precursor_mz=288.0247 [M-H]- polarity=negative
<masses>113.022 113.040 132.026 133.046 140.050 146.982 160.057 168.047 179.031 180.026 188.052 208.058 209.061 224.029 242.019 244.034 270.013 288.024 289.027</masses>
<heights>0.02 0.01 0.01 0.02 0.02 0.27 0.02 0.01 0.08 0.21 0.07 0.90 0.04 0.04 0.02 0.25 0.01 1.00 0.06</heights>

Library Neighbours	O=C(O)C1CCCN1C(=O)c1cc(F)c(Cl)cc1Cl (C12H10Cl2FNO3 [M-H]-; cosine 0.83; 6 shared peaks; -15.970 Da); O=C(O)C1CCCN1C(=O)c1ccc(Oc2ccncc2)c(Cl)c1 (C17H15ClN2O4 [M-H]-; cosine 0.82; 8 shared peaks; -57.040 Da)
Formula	C12H10ClF2NO3
Neutral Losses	CO2 (carbon dioxide) to 244.034
Smiles	O=C(O)C1CCCN1C(=O)c1cc(F)c(F)cc1Cl
Instrument	Bruker timsTOF Pro 2
Collision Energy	20/40/60 eV combined
Ccs	157.6
